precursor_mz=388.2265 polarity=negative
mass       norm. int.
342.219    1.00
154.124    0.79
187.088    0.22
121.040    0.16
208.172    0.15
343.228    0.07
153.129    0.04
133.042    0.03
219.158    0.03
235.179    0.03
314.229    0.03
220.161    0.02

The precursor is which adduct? [M+HCOO]-
Possible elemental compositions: C14H31F2N3O4 (+0.1 ppm), C25H29N (-5.0 ppm), C20H29N3O2 (+6.8 ppm), C10H27F2N9O2 (+7.9 ppm); 20 CHNOPSFCl formulas within 10 ppm
State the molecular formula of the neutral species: C20H29N3O2
Q: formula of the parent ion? C21H30N3O4-
In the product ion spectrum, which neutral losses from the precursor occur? CH2O2 (formic acid from the adduct) to 342.219
Structure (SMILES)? O=C(CCC1CCCCC1)NC1CCN(C(=O)c2ccncc2)CC1
Library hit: 3-cyclohexyl-N-[1-(pyridine-4-carbonyl)piperidin-4-yl]propanamide
MS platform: Bruker timsTOF Pro 2
Collision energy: 40 eV
CCS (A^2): 201.1
